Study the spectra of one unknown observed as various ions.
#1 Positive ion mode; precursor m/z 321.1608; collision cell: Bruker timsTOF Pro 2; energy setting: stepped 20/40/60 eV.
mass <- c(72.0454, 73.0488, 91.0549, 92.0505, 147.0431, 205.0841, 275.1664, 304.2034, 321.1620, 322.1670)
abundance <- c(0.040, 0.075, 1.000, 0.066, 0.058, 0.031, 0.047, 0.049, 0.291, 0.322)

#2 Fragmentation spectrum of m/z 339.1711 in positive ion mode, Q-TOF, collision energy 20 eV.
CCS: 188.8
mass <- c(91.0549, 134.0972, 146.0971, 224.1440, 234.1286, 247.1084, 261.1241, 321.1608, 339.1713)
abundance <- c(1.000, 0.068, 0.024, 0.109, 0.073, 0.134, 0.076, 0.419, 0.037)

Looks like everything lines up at 338.1641 from 321.1608 as [M+H-H2O]+, 338.1638 from 339.1711 as [M+H]+ neutral.
{"formula": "C20H22N2O3", "fragments": "from the [M+H]+ precursor, 321.1608 C20H21N2O2+; 261.1241 C14H17N2O3+; 247.1084 C13H15N2O3+; 134.0972 C9H12N+; 91.0549 C7H7+", "smiles": "O=C(Nc1ccc2c(c1)CCC2)C(=O)N(CCO)Cc1ccccc1"}
